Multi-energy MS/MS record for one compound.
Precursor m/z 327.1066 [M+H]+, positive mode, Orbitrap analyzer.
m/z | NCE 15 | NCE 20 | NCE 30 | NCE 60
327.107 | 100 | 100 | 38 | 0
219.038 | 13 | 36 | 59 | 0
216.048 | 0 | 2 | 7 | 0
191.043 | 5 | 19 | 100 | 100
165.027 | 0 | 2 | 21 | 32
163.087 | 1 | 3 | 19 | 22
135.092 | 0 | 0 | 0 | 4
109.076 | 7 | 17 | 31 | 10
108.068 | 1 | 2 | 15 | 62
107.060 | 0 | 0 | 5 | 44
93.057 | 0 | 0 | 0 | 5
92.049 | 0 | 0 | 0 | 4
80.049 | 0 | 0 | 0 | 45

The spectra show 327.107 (C14H14F3N4O2+) as the strongest signal at low energy, with 191.043 (C7H6F3N2O+) taking its place at high energy.
MS2 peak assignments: 191.043 C7H6F3N2O+; 165.027 C5H4F3N2O+; 163.087 C9H11N2O+; 109.076 C6H9N2+; 108.068 C6H8N2+; 107.060 C6H7N2+; 80.049 C5H6N+. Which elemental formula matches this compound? C14H13F3N4O2. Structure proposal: c1cc(CNC(=O)C(C)n2nc(C(F)(F)F)ccc2=O)ccn1.
